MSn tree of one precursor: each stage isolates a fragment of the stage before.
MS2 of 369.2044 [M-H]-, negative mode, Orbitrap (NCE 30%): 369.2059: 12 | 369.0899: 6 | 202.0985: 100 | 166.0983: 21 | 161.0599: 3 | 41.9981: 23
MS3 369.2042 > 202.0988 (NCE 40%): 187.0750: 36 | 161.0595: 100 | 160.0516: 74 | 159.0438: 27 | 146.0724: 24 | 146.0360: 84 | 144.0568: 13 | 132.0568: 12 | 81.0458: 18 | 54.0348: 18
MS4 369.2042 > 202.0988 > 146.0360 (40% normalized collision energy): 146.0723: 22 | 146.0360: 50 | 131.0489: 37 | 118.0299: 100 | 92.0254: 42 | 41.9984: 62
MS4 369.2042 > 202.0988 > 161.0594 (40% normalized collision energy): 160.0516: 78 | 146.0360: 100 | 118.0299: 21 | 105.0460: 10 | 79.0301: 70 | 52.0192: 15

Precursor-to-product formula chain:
C19H25N6O2- -(C8H13N3O)-> C11H12N3O- -(C4H8)-> C7H4N3O-
C19H25N6O2- -(C8H13N3O)-> C11H12N3O- -(C3H5)-> C8H7N3O-
{"formula": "C19H26N6O2", "smiles": "Cc1nn(C)c(C)c1CC(=O)NC1CC(=O)N(C2CC2)C1c1ccnn1C"}
